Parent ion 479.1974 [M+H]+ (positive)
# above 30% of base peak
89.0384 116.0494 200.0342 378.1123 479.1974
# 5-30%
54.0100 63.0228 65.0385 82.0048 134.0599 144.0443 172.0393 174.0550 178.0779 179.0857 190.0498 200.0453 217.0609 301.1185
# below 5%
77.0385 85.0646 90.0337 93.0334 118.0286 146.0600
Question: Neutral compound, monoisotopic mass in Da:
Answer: 478.1893
Question: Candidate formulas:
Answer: C28H31O5P (-1.6 ppm), C30H26N2O4 (+1.8 ppm), C23H34F3O3PS (-3.6 ppm), C17H28ClF5N6O2 (+3.9 ppm), C24H34ClF3O2S (-4.0 ppm); 140 CHNOPSFCl formulas within 5 ppm
Question: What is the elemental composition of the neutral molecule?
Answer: C30H26N2O4
Question: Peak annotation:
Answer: 378.1123 C25H16NO3+, 301.1185 C16H17N2O4+, 200.0342 C11H6NO3+, 172.0393 C10H6NO2+, 144.0443 C9H6NO+, 134.0599 C8H8NO+, 116.0494 C8H6N+, 89.0384 C7H5+
Question: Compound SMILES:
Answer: O=C(NCC1CCCO1)c1cccc(N2C(=O)C3C4c5ccccc5C(c5ccccc54)C3C2=O)c1
Question: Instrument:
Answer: Orbitrap ID-X, MSn scans merged into one pseudo-MS2
Question: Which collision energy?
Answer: NCE 20/30/40/60 merged
